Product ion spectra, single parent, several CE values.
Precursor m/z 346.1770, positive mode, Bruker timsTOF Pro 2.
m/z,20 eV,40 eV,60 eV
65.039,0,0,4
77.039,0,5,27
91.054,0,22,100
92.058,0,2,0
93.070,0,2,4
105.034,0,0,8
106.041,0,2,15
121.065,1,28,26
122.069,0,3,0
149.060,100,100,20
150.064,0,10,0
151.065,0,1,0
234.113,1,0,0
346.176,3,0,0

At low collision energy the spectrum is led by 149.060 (C9H9O2+); at high energy, 91.054 (C7H7+) takes over.
ADDUCT: [M+H]+
FRAGMENTS: 149.060 C9H9O2+, 121.065 C8H9O+, 106.041 C5H4N3+, 91.054 C7H7+, 77.039 C6H5+
FORMULA: C18H23N3O4
SMILES: COc1cc(C(=O)N2CCOCC2c2noc(C(C)C)n2)ccc1C
